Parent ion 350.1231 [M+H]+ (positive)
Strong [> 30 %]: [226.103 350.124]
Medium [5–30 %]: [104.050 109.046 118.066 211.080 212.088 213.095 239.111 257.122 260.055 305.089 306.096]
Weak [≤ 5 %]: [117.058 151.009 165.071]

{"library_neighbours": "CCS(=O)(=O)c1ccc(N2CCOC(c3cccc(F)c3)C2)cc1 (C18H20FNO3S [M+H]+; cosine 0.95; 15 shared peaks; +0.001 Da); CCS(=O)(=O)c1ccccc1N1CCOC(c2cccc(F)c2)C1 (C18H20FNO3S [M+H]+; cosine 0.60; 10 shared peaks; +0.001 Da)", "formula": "C18H20FNO3S", "groups": "sulfone; aniline nitrogen; benzene ring; morpholine; aryl fluoride", "name": "4-[4-(ethanesulfonyl)phenyl]-2-(2-fluorophenyl)morpholine", "smiles": "CCS(=O)(=O)c1ccc(N2CCOC(c3ccccc3F)C2)cc1", "instrument": "Bruker timsTOF Pro 2", "collision_energy": "stepped 20/40/60 eV", "ccs": "188.4"}
